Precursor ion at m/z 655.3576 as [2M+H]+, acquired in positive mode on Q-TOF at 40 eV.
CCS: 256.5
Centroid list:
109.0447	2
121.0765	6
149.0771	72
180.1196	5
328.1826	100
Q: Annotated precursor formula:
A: C38H45F2N6O2+
Q: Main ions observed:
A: 121.0765 C7H9N2+
Q: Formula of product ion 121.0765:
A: C7H9N2+
Q: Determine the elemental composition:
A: C19H22FN3O
Q: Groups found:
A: amide; benzene ring; pyrazole; aryl fluoride
Q: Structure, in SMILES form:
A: CN(C(=O)C1CCCc2[nH]ncc21)C(c1ccc(F)cc1)C1CC1
